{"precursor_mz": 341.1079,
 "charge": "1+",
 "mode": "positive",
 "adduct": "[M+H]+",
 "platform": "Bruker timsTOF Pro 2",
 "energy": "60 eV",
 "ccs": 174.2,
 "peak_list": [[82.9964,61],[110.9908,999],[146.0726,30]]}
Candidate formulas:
C14H14F6N2O (-1.2 ppm), C17H16N4O2S (+3.6 ppm), C8H20Cl2F2N6O2 (+3.9 ppm), C13H22Cl2F4O (+6.6 ppm), C16H21Cl2F3 (+9.9 ppm); 87 CHNOPSFCl formulas within 10 ppm
Predicted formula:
C17H16N4O2S
So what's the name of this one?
3-(1-phenyl-1H-1,2,4-triazol-5-yl)-4-(thiophene-2-carbonyl)morpholine
Identify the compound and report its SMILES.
O=C(c1cccs1)N1CCOCC1c1ncnn1-c1ccccc1
